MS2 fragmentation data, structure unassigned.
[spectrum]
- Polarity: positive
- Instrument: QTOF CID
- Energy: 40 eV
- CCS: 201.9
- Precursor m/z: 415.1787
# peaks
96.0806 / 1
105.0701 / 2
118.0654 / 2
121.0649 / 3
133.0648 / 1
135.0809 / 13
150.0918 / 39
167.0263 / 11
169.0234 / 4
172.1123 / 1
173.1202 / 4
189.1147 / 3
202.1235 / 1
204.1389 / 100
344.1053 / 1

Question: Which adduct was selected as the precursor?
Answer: [M+H]+
Question: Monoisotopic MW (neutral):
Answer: 414.1710
Question: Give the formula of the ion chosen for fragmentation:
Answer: C23H28ClN2O3+
Question: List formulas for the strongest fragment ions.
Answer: 204.1389 C13H18NO+, 173.1202 C12H15N+, 167.0263 C9H8ClO+, 150.0918 C9H12NO+, 135.0809 C9H11O+
Question: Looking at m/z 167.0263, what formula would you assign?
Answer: C9H8ClO+
Question: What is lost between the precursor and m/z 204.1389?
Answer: C10H10ClNO2
Question: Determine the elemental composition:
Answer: C23H27ClN2O3
Question: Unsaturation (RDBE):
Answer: 11
Question: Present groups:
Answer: amide, methoxy, tertiary amine, benzene ring, pyrrolidine, aryl chloride
Question: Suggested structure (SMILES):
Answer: COc1ccc(C(CN2CCCC2)NC(=O)Cc2cc(Cl)cc3c2OCC3)cc1
